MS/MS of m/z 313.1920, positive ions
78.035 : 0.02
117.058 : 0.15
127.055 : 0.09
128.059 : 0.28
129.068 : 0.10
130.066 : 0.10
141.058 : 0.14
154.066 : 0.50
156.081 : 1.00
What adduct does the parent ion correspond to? [M+H]+. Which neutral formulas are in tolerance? C10H26FN6O2P (+2.7 ppm), C19H24N2O2 (+3.0 ppm), C11H28N4O4S (+5.1 ppm), C14H22F2N6 (-8.6 ppm), C12H29FN4S2 (+9.5 ppm); 26 CHNOPSFCl formulas within 10 ppm. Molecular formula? C19H24N2O2. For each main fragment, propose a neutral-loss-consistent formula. 156.081 C11H10N+; 154.066 C11H8N+; 141.058 C10H7N+; 130.066 C9H8N+; 127.055 C10H7+. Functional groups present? carboxylic acid, tertiary amine, benzene ring, pyridine, piperidine. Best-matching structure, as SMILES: Cc1cc(CN2CCCC(CCC(=O)O)C2)cc2cccnc12. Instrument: Bruker timsTOF Pro 2. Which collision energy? 60 eV. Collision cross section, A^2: 179.0.
